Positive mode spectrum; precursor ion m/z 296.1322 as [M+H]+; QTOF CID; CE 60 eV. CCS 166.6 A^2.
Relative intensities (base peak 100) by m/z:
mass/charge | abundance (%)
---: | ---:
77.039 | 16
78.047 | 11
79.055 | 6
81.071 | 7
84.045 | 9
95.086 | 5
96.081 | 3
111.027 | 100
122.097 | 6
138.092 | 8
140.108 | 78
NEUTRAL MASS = 295.1242
PRECURSOR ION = C15H22NO3S+
FRAGMENTS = 140.108 C8H14NO+; 138.092 C8H12NO+; 122.097 C8H12N+; 111.027 C6H7S+; 84.045 C4H6NO+; 81.071 C6H9+; 78.047 C6H6+; 77.039 C6H5+
FORMULA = C15H21NO3S
RDBE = 6
GROUPS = carboxylic acid, amide, piperidine, thiophene
SMILES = Cc1ccc(CC(=O)N2CCCCC2CCC(=O)O)s1
